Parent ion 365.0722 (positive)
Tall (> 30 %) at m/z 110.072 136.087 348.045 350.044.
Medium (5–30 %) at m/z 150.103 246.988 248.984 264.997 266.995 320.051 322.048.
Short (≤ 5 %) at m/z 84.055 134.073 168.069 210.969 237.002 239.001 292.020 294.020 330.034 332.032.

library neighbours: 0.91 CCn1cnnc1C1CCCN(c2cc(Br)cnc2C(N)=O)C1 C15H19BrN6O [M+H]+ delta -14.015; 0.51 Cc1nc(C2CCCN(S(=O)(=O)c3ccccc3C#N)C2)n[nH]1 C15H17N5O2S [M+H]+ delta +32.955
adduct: [M+H]+
neutral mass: 364.0647
formula: C14H17BrN6O
fragments: 348.045 C14H15BrN5O+; 136.087 C7H10N3+; 110.072 C5H8N3+
smiles: Cn1cnnc1C1CCCN(c2cc(Br)cnc2C(N)=O)C1
instrument: Bruker timsTOF Pro 2
collision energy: 40 eV
ccs: 173.2
